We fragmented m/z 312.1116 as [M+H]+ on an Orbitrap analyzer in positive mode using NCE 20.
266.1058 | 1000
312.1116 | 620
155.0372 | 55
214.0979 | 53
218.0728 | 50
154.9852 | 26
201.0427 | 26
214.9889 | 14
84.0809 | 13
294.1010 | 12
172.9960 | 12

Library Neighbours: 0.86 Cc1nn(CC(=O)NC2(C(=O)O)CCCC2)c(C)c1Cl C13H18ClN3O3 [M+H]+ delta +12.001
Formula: C14H18ClN3O3
Fragments: 266.1058 C13H17ClN3O+; 214.0979 C12H12N3O+; 155.0372 C7H8ClN2+
Neutral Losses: CH2O2 (formic acid (or H2O + CO)) to 266.1058
Smiles: CC(C)c1ncc(Cl)c(C(=O)N2CCC(C)(C(=O)O)C2)n1
